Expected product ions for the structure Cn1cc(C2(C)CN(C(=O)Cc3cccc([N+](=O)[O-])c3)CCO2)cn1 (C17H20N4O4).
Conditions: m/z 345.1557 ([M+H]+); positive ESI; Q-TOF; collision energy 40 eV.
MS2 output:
s (over 30%) at m/z 100.0759 [C5H10NO+].
m (5 to 30%) at m/z 136.0399 [C7H6NO2+] 182.1292 [C9H16N3O+] 82.0652 [C5H8N+] 83.0605 [C4H7N2+].
w (up to 5%) at m/z 139.0873 [C7H11N2O+] 137.0950.
CCS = 171.6
